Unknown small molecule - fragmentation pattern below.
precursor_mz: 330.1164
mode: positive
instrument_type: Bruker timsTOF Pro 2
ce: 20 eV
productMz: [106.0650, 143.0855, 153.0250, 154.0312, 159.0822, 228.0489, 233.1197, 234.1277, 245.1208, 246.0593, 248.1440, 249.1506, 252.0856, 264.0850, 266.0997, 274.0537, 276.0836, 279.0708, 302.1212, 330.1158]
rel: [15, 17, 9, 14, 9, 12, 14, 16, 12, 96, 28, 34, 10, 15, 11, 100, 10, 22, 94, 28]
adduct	[M+H-H2O]+
neutral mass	347.1191
fragments	302.1212 C17H20NO2S+; 279.0708 C17H13NOS+; 274.0537 C14H12NO3S+; 264.0850 C17H14NS+; 246.0593 C13H12NO2S+; 228.0489 C13H10NOS+; 154.0312 C7H8NOS+; 106.0650 C7H8N+
formula	C18H21NO4S
smiles	CC(C)(C)c1ccccc1S(=O)(=O)Nc1cccc(CC(=O)O)c1
